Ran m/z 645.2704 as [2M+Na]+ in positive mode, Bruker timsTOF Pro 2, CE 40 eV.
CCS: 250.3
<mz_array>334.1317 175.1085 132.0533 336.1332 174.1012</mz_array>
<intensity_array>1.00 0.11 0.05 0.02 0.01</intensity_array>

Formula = C13H21N5O2S
Smiles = CCn1cc(S(=O)(=O)Nc2n[nH]c(C)c2CC(C)C)cn1
